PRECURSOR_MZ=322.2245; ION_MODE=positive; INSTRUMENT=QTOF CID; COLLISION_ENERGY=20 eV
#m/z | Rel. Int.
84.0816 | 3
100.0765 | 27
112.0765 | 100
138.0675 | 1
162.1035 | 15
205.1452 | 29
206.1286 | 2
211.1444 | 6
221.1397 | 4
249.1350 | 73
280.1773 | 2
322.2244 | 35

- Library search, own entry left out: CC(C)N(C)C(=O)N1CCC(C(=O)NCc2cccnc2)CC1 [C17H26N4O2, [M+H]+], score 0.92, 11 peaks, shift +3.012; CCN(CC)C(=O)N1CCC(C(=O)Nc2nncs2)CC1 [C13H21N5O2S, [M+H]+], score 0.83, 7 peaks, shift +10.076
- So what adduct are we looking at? [M+H]+
- Neutral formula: C16H27N5O2
- Canonical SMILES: CCn1cc(NC(=O)C2CCN(C(=O)N(C)C(C)C)CC2)cn1
- Best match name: N4-(1-ethyl-1H-pyrazol-4-yl)-N1-methyl-N1-(propan-2-yl)piperidine-1,4-dicarboxamide
